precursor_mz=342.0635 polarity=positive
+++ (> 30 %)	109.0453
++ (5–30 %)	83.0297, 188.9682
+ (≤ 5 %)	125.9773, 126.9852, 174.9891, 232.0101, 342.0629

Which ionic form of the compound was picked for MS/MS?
[M+H]+
Formula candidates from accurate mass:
C14H16Cl2F3NO (+0.4 ppm), C9H13ClF5N3O3 (-1.0 ppm), C15H16FNO3S2 (+1.9 ppm), C10H18Cl2N5O2P (-3.8 ppm), C8H17F2NO9S (-8.8 ppm); 98 CHNOPSFCl formulas within 10 ppm
So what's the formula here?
C15H16FNO3S2
Which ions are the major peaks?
188.9682 C6H5O3S2+; 109.0453 C7H6F+
Which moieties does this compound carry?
amide; sulfone; benzene ring; thiophene; aryl fluoride
Structure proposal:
CCN(Cc1cccc(F)c1)C(=O)c1sccc1S(C)(=O)=O
MS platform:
Bruker timsTOF Pro 2
Energy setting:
stepped 20/40/60 eV
Collision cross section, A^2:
169.8
